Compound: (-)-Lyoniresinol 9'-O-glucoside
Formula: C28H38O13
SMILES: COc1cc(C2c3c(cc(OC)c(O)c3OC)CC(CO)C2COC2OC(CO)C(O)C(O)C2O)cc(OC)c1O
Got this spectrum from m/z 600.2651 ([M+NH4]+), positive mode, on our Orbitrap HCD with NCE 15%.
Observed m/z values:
**MAJOR (over 30%)** 249.1124 [C14H17O4+] / 267.1229 [C14H19O5+]
**MODERATE (5 to 30%)** 153.0184 / 251.1280 [C14H19O4+] / 299.0765
